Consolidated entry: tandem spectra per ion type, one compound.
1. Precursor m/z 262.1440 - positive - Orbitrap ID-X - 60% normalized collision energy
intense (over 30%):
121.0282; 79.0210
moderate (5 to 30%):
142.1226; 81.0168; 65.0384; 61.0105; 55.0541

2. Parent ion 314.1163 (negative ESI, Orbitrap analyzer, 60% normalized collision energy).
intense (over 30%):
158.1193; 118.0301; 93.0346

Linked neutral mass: 279.1473 from 262.1440 as [M+H-H2O]+; 279.1469 from 314.1163 as [M+Cl]-
{"formula": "C15H21NO4", "fragments": "from the [M+H-H2O]+ precursor, 142.1226 C8H16NO+, 121.0282 C7H5O2+, 65.0384 C5H5+, 55.0541 C4H7+", "class": "Benzenoids > Benzene and substituted derivatives > Benzoic acids and derivatives", "smiles": "O=C(O)CCCCCCCNC(=O)c1ccccc1O", "name": "Salcaprozic acid"}
